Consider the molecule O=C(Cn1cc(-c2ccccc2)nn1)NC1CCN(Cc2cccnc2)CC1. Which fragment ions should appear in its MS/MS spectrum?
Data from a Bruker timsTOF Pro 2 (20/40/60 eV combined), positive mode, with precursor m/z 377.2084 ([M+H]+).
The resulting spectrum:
-----
377.2090[1.00] C21H25N6O+
175.1238[0.82] C11H15N2+
92.0505[0.50] C6H6N+
82.0661[0.38] C5H8N+
93.0582[0.29] C6H7N+
94.0659[0.23] C6H8N+
173.1080[0.21] C11H13N2+
233.1525[0.10]
-----
Collision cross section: 190.0
